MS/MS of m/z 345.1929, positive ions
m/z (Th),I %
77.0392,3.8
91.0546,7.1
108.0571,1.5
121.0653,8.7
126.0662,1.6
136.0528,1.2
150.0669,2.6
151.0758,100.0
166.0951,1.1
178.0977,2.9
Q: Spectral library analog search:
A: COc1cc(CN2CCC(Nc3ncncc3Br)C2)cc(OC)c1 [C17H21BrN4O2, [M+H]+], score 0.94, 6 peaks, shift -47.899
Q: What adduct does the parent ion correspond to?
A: [M+H]+
Q: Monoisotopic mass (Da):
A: 344.1848
Q: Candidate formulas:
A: C11H24N10OS (+0.3 ppm), C13H27F3N4OS (-0.4 ppm), C18H24N4O3 (+2.3 ppm), C16H29N2O4P (-2.5 ppm), C13H25ClN8O (+4.8 ppm); 41 CHNOPSFCl formulas within 10 ppm
Q: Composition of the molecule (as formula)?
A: C18H24N4O3
Q: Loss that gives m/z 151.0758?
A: C9H14N4O
Q: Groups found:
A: methoxy, tertiary amine, benzene ring, pyrrolidine, pyrimidine
Q: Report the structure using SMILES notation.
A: COc1cc(CN2CCC(Nc3cc(OC)ncn3)C2)cc(OC)c1
Q: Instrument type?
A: Bruker timsTOF Pro 2
Q: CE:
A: 40 eV
Q: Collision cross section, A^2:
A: 185.5
